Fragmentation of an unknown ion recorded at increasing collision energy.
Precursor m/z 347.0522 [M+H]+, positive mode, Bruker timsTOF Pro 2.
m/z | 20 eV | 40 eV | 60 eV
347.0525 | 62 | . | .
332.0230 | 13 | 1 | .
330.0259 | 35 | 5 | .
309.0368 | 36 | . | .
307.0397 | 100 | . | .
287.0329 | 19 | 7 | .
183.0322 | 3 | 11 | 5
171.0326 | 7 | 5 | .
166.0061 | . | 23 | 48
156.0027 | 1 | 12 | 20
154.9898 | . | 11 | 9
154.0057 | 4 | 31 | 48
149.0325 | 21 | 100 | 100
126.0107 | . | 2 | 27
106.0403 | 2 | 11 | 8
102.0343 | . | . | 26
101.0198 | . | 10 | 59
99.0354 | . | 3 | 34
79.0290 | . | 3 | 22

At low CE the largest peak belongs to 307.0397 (C13H9ClFN4O2+); by high CE, 149.0325 (C5H4F3N2+) is largest.
Key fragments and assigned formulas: 330.0259 C13H8ClF3N3O2+; 307.0397 C13H9ClFN4O2+; 287.0329 C13H8ClN4O2+; 183.0322 C8H8ClN2O+; 154.0057 C7H5ClNO+; 149.0325 C5H4F3N2+; 126.0107 C6H5ClN+; 106.0403 C5H4N3+. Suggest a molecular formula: C13H10ClF3N4O2. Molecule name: 2-chloro-4-{2-[3-(trifluoromethyl)-1H-pyrazol-1-yl]acetamido}benzamide. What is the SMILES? NC(=O)c1ccc(NC(=O)Cn2ccc(C(F)(F)F)n2)cc1Cl.
